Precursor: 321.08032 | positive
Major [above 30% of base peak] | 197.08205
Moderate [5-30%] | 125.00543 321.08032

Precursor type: [M+H]+
Which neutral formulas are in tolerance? C9H13F5N4OS (+0.1 ppm), C17H12N4OS (-0.4 ppm), C11H11F3N4O4 (-0.6 ppm), C15H14FN2O3P (+1.4 ppm); 38 CHNOPSFCl formulas within 5 ppm
Formula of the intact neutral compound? C17H12N4OS
Predicted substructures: phenol, benzene ring
2D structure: Oc1ccc(Sc2ccc3nnc(-c4ccccc4)n3n2)cc1
Which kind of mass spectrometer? Orbitrap ID-X
Which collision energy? NCE 20%
